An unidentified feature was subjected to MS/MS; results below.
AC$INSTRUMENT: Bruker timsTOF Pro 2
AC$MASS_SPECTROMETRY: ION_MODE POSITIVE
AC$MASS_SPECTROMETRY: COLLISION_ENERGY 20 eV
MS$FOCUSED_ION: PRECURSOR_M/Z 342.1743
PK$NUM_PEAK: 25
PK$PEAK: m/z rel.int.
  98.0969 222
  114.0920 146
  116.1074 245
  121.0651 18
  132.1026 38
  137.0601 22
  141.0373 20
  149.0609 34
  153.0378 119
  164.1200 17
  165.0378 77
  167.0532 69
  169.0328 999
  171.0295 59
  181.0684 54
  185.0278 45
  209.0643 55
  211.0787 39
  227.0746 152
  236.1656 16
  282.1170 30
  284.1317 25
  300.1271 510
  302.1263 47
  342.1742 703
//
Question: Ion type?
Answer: [M+H]+
Question: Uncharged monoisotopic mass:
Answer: 341.1661
Question: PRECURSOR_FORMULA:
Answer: C17H28NO4S+
Question: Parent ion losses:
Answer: C3H6 (propene) to 300.1271
Question: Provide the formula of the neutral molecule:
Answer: C17H27NO4S
Question: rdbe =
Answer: 5
Question: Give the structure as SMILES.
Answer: CCCOc1cc(C)c(C)cc1S(=O)(=O)N1CC(C)OC(C)C1
